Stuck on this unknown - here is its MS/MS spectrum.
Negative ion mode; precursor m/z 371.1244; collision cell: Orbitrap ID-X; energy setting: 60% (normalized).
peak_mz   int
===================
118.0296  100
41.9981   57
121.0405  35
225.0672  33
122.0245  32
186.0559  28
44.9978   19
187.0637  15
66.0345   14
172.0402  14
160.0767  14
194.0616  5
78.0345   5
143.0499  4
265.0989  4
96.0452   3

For [M+HCOO]- the neutral molecule weighs 371.1244 - 44.9982 = 326.1262.
Of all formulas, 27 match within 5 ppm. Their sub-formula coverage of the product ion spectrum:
C18H18N2O4 -1.4 ppm, 100%
C19H19FN2S +2.8 ppm, 100%
C11H15FN8O3 +3.3 ppm, 100%
Equal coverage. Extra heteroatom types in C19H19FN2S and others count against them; C18H18N2O4 stands (-1.4 ppm, RDBE 11).
Major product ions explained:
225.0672 C13H9N2O2-, loss of C6H10O4
122.0245 C6H4NO2-, loss of C13H15NO4
121.0405 C6H5N2O-, loss of C13H14O5
118.0296 C7H4NO-, loss of C12H15NO5
41.9981 CNO-, loss of C18H19NO5; cyanate
Structural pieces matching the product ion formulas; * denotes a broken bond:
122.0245 *c1cc(C(=O)O)ccn1
121.0405 *NC(=O)c1cc(*)ccn1
Our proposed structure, COc1ccc(C(NC(=O)c2cc(C(=O)O)ccn2)C2CC2)cc1, matches the formula C18H18N2O4.
